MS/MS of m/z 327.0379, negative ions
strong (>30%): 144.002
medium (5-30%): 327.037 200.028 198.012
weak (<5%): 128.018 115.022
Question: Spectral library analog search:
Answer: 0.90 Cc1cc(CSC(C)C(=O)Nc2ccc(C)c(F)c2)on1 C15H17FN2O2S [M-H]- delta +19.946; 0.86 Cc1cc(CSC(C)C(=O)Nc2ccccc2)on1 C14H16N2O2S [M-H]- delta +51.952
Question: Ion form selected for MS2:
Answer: [M-H]-
Question: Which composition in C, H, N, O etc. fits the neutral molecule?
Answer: C14H14ClFN2O2S
Question: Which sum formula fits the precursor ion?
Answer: C14H13ClFN2O2S-
Question: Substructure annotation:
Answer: amide; thioether; benzene ring; aryl fluoride; aryl chloride
Question: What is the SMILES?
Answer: Cc1cc(CSC(C)C(=O)Nc2ccc(F)cc2Cl)on1
Question: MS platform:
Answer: Bruker timsTOF Pro 2
Question: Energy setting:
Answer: 20 eV
Question: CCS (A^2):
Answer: 169.9
